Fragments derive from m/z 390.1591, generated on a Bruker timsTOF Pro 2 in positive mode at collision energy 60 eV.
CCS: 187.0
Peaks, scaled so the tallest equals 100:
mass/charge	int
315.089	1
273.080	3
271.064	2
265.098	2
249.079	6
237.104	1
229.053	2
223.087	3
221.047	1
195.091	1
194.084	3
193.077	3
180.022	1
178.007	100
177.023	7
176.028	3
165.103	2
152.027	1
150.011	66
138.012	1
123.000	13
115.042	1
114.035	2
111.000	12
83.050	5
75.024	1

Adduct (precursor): [M+H]+. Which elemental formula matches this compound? C20H24ClN3O3. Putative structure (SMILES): CCN1CCN(C(=O)c2c(-c3ccccc3Cl)noc2C)CC12CCOC2. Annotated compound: 9-[3-(2-chlorophenyl)-5-methyl-1,2-oxazole-4-carbonyl]-6-ethyl-2-oxa-6,9-diazaspiro[4.5]decane.
